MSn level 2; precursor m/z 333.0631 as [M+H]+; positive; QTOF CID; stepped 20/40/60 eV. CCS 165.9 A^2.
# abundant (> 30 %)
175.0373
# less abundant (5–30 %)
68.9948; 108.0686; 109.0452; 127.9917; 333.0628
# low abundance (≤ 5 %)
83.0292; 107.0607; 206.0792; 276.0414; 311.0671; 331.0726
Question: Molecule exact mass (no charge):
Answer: 332.0555
Question: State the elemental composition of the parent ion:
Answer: C12H12F3N4O2S+
Question: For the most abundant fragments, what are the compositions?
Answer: 206.0792 C9H11F3NO+, 175.0373 C8H6F3O+, 127.9917 C3H2N3OS+, 68.9948 CF3+
Question: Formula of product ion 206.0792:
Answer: C9H11F3NO+
Question: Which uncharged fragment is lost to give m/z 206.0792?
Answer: C3HN3OS
Question: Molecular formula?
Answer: C12H11F3N4O2S
Question: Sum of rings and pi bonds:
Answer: 8
Question: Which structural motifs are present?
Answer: urea; benzene ring; trifluoromethyl
Question: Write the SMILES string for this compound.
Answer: c1cc(OC(F)(F)F)ccc1CN(C)C(=O)Nc1nncs1
Question: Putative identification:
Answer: 1-methyl-3-(1,3,4-thiadiazol-2-yl)-1-{[4-(trifluoromethoxy)phenyl]methyl}urea
